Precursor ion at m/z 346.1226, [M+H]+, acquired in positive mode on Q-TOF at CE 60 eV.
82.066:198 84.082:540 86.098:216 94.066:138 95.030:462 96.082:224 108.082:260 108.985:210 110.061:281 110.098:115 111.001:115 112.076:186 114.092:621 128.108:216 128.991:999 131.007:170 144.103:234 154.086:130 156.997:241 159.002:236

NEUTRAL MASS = 345.1143
CANDIDATE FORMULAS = C10H25ClN5O2PS (-0.5 ppm), C11H18F3N3O6 (+1.6 ppm), C15H21F2N3S2 (+2.4 ppm), C16H21ClFNO4 (+2.9 ppm), C14H21Cl2N5O (+8.7 ppm); 71 CHNOPSFCl formulas within 10 ppm
FORMULA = C16H21ClFNO4
FRAGMENTS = 159.002 C7H5ClFO+; 128.991 C6H3ClF+; 114.092 C6H12NO+; 95.030 C6H4F+; 84.082 C5H10N+
RDBE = 6
GROUPS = amide, methoxy, benzene ring, morpholine, aryl fluoride, aryl chloride
SMILES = O1C(COC)CN(C(=O)COc2ccc(F)cc2Cl)CC1(C)C
